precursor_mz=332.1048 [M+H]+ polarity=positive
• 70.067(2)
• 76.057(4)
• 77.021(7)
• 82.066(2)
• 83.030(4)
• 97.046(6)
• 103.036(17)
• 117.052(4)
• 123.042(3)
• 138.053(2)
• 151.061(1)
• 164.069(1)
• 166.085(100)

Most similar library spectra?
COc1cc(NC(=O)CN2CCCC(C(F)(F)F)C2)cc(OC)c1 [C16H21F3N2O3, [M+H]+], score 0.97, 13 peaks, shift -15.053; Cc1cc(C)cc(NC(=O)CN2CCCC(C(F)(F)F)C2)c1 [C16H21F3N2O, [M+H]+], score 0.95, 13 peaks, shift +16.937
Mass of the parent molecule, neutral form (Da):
331.0966
Elemental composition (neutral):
C14H16F3N3OS
Which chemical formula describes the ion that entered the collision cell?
C14H17F3N3OS+
MS2 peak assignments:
166.085 C7H11F3N+; 103.036 C5H5F2+; 77.021 C3H3F2+
Notes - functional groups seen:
amide; tertiary amine; nitrile; piperidine; thiophene; trifluoromethyl
Annotated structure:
N#Cc1ccsc1NC(=O)CCN1CCCC(C(F)(F)F)C1
Instrument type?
Bruker timsTOF Pro 2
CE:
60 eV
CCS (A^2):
168.4
